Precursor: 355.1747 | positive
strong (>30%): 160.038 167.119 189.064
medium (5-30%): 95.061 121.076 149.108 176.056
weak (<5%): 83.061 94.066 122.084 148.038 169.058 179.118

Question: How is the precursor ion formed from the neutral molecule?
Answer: [M+H]+
Question: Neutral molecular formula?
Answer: C17H21F3N4O
Question: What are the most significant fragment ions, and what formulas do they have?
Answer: 189.064 C8H8F3N2+, 176.056 C7H7F3N2+, 167.119 C9H15N2O+, 160.038 C7H5F3N+, 121.076 C7H9N2+
Question: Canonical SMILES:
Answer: Cn1nccc1C1OCCCC1CNCc1ccnc(C(F)(F)F)c1
Question: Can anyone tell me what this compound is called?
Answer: {[(2R,3S)-2-(1-methyl-1H-pyrazol-5-yl)oxan-3-yl]methyl}({[2-(trifluoromethyl)pyridin-4-yl]methyl})amine
Question: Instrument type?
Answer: Bruker timsTOF Pro 2
Question: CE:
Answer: 40 eV
Question: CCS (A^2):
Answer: 170.6
